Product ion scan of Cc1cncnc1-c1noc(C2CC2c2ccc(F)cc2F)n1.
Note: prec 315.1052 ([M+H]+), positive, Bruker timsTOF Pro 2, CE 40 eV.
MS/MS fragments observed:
Major: 127.0359 [C7H5F2+]	133.0453 [C9H6F+]	135.0671	153.0516 [C9H7F2+]	163.0359	181.0463. Moderate: 151.0357 [C9H5F2+]	191.0423 [C10H5F2N2+].
